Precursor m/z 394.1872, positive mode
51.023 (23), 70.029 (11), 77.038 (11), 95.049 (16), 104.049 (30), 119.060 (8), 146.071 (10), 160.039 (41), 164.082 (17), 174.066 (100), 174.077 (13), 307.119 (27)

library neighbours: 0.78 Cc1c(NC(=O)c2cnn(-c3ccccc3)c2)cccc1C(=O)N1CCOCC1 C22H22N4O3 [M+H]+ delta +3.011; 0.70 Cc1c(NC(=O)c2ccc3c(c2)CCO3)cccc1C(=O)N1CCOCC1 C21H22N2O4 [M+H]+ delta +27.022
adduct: [M+H]+
neutral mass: 393.1801
candidate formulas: C21H23N5O3 (-0.4 ppm), C16H26F3N5OS (-2.8 ppm), C15H29Cl2N7O (-2.9 ppm), C21H26ClF2N3 (+4.0 ppm), C10H26ClF2N9O3 (-4.1 ppm); 39 CHNOPSFCl formulas within 5 ppm
formula: C21H23N5O3
diagnostic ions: 77.038 = phenyl
groups: amide, benzene ring, pyridine, morpholine, pyrazole
smiles: Cc1c(NC(=O)c2cnc3c(c2)c(C)nn3C)cccc1C(=O)N1CCOCC1
instrument: Orbitrap ID-X, MSn scans merged into one pseudo-MS2
collision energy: stepped or merged NCE 20/30/40/60
